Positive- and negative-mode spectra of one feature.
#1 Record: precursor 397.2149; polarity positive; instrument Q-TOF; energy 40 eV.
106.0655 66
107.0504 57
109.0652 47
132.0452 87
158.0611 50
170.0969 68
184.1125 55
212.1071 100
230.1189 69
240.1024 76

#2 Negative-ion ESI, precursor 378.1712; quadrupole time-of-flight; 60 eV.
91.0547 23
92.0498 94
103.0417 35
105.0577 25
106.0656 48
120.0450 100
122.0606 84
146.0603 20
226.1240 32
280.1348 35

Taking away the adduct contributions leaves 379.1811 from 397.2149 as [M+NH4]+; 379.1785 from 378.1712 as [M-H]-.
- Provide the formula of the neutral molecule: C23H25NO4
- Key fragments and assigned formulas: from the [M+NH4]+ precursor, 240.1024 C15H14NO2+, 230.1189 C14H16NO2+, 212.1071 C14H14NO+, 170.0969 C12H12N+, 132.0452 C8H6NO+
- Best-matching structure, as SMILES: O=C(Nc1cccc(COCCc2ccccc2)c1)C1CC2(C1)CC2C(=O)O
